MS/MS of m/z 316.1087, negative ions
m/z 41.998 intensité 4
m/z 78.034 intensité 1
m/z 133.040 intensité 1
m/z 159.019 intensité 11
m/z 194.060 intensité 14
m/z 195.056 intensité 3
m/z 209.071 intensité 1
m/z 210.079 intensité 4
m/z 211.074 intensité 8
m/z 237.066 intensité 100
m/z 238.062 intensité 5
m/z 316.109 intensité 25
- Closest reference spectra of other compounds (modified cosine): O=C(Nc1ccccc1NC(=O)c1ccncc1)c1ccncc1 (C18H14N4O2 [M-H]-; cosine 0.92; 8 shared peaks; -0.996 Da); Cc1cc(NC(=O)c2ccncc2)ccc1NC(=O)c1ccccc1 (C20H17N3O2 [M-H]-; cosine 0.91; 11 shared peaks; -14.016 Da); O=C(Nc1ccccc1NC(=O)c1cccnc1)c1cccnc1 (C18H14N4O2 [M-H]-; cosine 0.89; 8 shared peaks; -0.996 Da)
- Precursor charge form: [M-H]-
- Exact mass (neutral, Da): 317.1164
- Formula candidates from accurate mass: C16H19ClF3N (+0.5 ppm), C19H15N3O2 (-1.4 ppm), C9H21FN3O6P (+2.4 ppm), C13H21Cl2N5 (-4.5 ppm), C10H23NO8S (+4.9 ppm); 27 CHNOPSFCl formulas within 5 ppm
- Proposed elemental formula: C19H15N3O2
- Top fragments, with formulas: 237.066 C14H9N2O2-; 194.060 C13H8NO-; 159.019 C8H3N2O2-
- Any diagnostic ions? 41.998 = cyanate
- Count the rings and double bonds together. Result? 14
- What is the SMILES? c1cc(NC(=O)c2cccnc2)ccc1NC(=O)c1ccccc1
- MS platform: Orbitrap ID-X
- Which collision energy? 45% (normalized)
